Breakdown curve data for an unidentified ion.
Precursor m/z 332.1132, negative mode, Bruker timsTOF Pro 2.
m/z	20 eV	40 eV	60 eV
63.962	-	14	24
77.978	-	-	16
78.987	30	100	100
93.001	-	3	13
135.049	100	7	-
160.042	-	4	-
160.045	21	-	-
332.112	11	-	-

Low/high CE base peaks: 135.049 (C5H11O2S-) / 78.987 (CH3O2S-).
Which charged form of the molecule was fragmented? [M-H]-
Assigned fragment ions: 135.049 C5H11O2S-; 93.001 C2H5O2S-; 78.987 CH3O2S-; 77.978 CH2O2S-; 63.962 O2S-
What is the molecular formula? C15H21F2NO3S
Please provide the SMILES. CCC(NC(=O)CS(=O)(=O)CC(C)C)c1ccc(F)cc1F
